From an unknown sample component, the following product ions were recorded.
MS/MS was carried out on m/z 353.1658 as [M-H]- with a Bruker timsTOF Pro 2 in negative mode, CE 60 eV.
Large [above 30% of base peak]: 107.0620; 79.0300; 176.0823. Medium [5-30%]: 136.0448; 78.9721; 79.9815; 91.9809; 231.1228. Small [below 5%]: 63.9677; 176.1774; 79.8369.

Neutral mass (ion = [M-H]-): 353.1658 + 1.0073 = 354.1731 Da.
With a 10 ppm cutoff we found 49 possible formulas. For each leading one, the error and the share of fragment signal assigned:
C16H26N4O3S +1.5 ppm, 98%
C10H27N8O2PS +4.4 ppm, 98%
C22H27O2P -5.1 ppm, 92%
Equal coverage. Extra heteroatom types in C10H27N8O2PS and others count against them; C16H26N4O3S stands (+1.5 ppm, RDBE 6).
Observed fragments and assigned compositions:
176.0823 C9H10N3O-, loss of C7H15NO2S
136.0448 C4H10NO2S-, loss of C12H15N3O
107.0620 C6H7N2-, loss of C10H18N2O3S
91.9809 CH2NO2S-, loss of C15H23N3O
79.9815 H2NO2S-, loss of C16H23N3O
79.0300 C4H3N2-, loss of C12H22N2O3S
78.9721 HNO2S-, loss of C16H24N3O
What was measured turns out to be CCc1ncncc1C(=O)NC1CCN(S(=O)(=O)C(C)(C)C)CC1, i.e. C16H26N4O3S.
